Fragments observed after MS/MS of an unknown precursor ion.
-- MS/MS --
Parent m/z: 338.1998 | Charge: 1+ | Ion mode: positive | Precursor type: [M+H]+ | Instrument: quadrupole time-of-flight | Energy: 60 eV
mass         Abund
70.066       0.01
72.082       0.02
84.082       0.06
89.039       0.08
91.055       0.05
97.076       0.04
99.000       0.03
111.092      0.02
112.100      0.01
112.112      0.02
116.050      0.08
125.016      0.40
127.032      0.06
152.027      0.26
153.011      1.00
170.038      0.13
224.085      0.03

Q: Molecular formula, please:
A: C18H28ClN3O
Q: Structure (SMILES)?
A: CCN1CCN(CC(C)(C)NC(=O)c2ccc(C)cc2Cl)CC1
